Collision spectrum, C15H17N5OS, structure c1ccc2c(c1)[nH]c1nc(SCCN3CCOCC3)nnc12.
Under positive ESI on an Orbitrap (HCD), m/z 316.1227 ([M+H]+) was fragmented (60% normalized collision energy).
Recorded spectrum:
42.0338;4, 70.0649;17, 84.0806;7, 86.0962;2, 114.0912;100, 169.0509;11, 170.0713;3, 229.0544;24
